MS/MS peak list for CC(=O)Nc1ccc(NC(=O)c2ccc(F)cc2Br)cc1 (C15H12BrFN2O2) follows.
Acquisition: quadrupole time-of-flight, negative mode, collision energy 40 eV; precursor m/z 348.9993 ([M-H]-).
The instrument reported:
78.9197=1.00
175.0515=0.49
133.0408=0.33
105.0456=0.03
Collision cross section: 173.3
